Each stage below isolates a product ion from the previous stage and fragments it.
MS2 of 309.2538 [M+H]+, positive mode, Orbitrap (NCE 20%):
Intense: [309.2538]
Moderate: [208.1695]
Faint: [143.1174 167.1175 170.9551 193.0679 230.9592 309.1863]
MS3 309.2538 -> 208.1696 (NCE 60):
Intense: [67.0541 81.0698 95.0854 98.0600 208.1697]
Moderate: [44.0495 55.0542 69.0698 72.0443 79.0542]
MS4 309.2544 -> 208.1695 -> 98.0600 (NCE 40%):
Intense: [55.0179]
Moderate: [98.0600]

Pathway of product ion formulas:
C18H33N2O2+ -(C5H11NO)-> C13H22NO+ -(C8H14)-> C5H8NO+
Formula: C18H32N2O2
Smiles: O=C(NCCN1CCC(O)CC1)C1CCCC2CCCCC21
